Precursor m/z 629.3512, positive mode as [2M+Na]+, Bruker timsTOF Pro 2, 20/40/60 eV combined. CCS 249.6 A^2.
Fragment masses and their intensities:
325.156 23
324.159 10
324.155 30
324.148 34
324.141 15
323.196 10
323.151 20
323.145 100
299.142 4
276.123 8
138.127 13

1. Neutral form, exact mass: 303.1808
2. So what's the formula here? C14H21N7O
3. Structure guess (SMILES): CC(C)(C)NC(=O)N1CCN(c2ccc3nncn3n2)CC1
4. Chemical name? N-tert-butyl-4-{[1,2,4]triazolo[4,3-b]pyridazin-6-yl}piperazine-1-carboxamide
